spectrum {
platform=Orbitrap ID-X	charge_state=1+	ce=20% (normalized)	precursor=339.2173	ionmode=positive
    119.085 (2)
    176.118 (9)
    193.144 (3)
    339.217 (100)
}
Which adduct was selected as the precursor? [M+H]+
From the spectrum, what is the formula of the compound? C20H26N4O
Putative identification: N-[2-(dimethylamino)-5,6,7,8-tetrahydroquinazolin-6-yl]-2-phenylbutanamide
Structure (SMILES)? CCC(C(=O)NC1CCc2nc(N(C)C)ncc2C1)c1ccccc1
